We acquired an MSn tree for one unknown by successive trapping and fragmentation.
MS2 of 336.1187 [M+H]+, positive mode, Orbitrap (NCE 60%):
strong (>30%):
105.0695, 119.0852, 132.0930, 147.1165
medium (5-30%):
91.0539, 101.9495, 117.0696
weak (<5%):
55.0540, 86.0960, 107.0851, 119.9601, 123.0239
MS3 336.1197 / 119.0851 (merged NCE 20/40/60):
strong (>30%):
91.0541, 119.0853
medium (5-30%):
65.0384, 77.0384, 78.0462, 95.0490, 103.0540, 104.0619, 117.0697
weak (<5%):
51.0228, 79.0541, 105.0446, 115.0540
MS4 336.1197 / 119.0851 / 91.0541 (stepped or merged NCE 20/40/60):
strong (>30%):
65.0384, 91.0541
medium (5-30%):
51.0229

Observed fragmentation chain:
C16H22N3OS2+, minus C7H11N3OS2 gives C9H11+, minus C2H4 gives C7H7+
1. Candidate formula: C16H21N3OS2
2. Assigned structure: CCC(=O)Nc1nnc(SCc2ccc(C(C)(C)C)cc2)s1
